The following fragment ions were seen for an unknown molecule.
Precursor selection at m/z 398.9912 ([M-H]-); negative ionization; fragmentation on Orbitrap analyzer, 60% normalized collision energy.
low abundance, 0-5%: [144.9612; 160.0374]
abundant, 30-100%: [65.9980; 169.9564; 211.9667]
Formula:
C17H9Cl2F3N2O2
What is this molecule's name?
TPC2-A1-N
Which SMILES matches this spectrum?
c1cc(C(F)(F)F)ccc1NC(=O)C(C#N)=C(O)c1cc(Cl)cc(Cl)c1
